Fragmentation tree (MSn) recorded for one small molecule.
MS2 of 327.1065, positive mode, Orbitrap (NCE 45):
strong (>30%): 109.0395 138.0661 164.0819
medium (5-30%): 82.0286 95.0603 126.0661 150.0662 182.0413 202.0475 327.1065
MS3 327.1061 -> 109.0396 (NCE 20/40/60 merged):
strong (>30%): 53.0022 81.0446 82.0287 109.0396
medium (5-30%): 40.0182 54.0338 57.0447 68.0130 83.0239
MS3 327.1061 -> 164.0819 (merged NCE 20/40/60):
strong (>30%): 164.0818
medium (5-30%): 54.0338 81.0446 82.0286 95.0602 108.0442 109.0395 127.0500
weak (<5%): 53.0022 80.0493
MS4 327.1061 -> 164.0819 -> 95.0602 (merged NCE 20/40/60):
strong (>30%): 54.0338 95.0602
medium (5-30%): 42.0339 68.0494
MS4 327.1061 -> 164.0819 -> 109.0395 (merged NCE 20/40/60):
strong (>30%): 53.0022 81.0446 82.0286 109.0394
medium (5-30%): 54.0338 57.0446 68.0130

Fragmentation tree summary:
C14H14F3N4O2+ -(C9H9F3N2O)-> C5H5N2O+
C14H14F3N4O2+ -(C6H4F3NO)-> C8H10N3O+ -(C3H5N)-> C5H5N2O+
1. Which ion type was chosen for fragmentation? [M+H]+
2. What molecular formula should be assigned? C14H13F3N4O2
3. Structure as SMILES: FC(F)(F)c1cc(OC2CN(c3nccc(OC)n3)C2)ccn1
